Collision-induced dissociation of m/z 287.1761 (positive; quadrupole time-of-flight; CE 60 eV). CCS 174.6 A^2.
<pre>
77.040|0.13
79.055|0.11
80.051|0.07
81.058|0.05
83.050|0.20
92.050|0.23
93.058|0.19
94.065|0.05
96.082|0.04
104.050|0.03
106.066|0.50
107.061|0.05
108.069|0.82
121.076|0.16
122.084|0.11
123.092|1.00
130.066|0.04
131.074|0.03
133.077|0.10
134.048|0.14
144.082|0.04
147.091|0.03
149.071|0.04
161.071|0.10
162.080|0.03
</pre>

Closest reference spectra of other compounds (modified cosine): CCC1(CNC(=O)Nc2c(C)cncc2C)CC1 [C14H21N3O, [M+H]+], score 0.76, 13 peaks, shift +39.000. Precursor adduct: [M+H]+. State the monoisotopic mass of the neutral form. 286.1681. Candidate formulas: C12H25F3N2S (-0.8 ppm), C17H22N2O2 (+2.4 ppm), C12H23ClN6 (+5.4 ppm); 16 CHNOPSFCl formulas within 10 ppm. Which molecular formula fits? C17H22N2O2. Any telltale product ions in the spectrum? 77.040 = phenyl. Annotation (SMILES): CC1CC1C(=O)Nc1cccc(N(C)C(=O)C2CC2C)c1. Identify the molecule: 2-methyl-N-[3-(N-methyl-2-methylcyclopropaneamido)phenyl]cyclopropane-1-carboxamide.
